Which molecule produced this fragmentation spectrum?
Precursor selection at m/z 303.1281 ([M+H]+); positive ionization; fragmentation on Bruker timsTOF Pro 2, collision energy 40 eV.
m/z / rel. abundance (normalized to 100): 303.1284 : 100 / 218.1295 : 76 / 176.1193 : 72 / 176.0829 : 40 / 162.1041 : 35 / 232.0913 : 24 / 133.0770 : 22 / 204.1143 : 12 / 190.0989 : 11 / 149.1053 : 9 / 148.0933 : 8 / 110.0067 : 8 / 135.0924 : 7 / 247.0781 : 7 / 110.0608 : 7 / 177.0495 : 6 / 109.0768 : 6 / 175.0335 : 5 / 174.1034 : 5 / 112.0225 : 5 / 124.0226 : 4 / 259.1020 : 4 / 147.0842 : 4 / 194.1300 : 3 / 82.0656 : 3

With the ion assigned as [M+H]+, the free molecule has mass 303.1281 - 1.0073 = 302.1208.
Within 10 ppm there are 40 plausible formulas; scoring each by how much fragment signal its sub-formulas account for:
C15H18N4OS +2.3 ppm, 98%
C12H16F2N4O3 +5.9 ppm, 95%
C8H15FN10S +7.4 ppm, 96%
C8H15FN10S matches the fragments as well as C15H18N4OS; still, the formula is C15H18N4OS (+2.3 ppm, RDBE 9).
Can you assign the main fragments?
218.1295 C12H16N3O+, loss of C3H3NS
176.1193 C10H14N3+, loss of C5H5NOS
176.0829 C9H10N3O+, loss of C6H9NS
162.1041 C9H12N3+, loss of C6H7NOS
133.0770 C8H9N2+, loss of C7H10N2OS
Annotated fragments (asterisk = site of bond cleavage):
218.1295 *C1CN(c2cc(C)nc(C3CC3)n2)CCO1
176.0829 *c1nc(C)cc(N2CCOC(*)C2)n1
133.0770 *c1cc(C)nc(C2CC2)n1
These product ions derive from Cc1cc(N2CCOC(c3nccs3)C2)nc(C2CC2)n1, molecular formula C15H18N4OS.
